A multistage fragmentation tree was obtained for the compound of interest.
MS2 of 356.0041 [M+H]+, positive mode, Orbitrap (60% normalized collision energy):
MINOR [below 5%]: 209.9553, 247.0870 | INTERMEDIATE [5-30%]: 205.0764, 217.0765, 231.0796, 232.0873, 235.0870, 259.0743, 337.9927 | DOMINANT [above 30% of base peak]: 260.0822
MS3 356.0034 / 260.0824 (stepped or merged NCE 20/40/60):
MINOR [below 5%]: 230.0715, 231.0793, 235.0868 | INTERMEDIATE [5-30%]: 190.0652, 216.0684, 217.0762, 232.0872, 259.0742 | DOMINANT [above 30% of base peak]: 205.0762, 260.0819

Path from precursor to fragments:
C16H11BrN3O2+, minus BrHO gives C16H10N3O+
formula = C16H10BrN3O2
class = Indoles and derivatives / Hydroxyindoles
smiles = O=Nc1c(-c2c(O)[nH]c3cc(Br)ccc23)[nH]c2ccccc12
